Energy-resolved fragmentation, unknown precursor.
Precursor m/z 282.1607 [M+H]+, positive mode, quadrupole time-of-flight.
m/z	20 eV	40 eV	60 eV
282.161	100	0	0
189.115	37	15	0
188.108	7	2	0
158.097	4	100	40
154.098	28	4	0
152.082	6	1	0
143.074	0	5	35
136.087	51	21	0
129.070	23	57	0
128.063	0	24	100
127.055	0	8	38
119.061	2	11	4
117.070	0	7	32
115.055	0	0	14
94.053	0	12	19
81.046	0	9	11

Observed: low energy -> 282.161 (C17H20N3O+) base peak; high energy -> 128.063 (C10H8+) base peak.
Q: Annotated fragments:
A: 189.115 C12H15NO+, 158.097 C11H12N+, 154.098 C7H12N3O+, 143.074 C10H9N+, 136.087 C7H10N3+, 129.070 C10H9+, 128.063 C10H8+, 127.055 C10H7+
Q: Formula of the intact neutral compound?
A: C17H19N3O
Q: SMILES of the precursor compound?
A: c1cnc(CN2CCOC3(CCc4ccccc43)C2)nc1
